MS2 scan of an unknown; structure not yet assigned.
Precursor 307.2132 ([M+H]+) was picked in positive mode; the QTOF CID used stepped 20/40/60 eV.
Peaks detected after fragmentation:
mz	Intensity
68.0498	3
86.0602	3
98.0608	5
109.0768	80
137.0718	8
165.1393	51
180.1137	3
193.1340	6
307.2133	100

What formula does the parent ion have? C16H27N4O2+. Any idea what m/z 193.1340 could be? C11H17N2O+. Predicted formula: C16H26N4O2. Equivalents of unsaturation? 6. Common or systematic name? 1-{2-[3,5-dimethyl-1-(2-methylpropyl)-1H-pyrazol-4-yl]acetyl}-1,4-diazepan-5-one. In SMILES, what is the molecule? Cc1nn(CC(C)C)c(C)c1CC(=O)N1CCNC(=O)CC1.
